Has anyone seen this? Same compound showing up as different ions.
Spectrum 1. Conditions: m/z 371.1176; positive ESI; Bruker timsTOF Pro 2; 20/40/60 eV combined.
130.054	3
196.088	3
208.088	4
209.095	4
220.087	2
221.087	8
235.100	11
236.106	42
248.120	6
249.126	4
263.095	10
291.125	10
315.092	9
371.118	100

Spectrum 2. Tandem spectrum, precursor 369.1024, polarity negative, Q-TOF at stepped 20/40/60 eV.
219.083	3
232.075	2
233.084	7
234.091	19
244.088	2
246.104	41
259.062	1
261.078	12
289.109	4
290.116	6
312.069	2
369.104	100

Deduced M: 370.1103 from 371.1176 as [M+H]+; 370.1097 from 369.1024 as [M-H]-.
1. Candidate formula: C18H18N4O3S
2. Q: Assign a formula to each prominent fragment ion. from the [M+H]+ precursor, 315.092 C15H15N4O2S+; 291.125 C17H15N4O+
3. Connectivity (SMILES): CCC(=O)Nc1ccc(Nc2ncnc3ccc(S(C)(=O)=O)cc23)cc1
4. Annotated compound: N-{4-[(6-methanesulfonylquinazolin-4-yl)amino]phenyl}propanamide
